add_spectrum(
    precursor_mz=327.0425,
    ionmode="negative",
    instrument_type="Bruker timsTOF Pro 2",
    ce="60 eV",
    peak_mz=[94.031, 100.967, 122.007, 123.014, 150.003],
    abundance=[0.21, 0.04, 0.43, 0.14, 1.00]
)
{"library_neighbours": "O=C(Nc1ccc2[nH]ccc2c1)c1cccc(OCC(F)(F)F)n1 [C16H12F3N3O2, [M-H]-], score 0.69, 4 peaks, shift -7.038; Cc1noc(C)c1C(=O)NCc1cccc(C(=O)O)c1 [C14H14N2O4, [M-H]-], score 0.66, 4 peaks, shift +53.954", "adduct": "[M-H]-", "neutral_mass": "328.0493", "formula": "C14H11F3N2O2S", "fragments": "123.014 C6H5NS-; 122.007 C6H4NS-; 100.967 CF3S-", "smiles": "c1cc(NC(=O)Cn2ccccc2=O)ccc1SC(F)(F)F"}
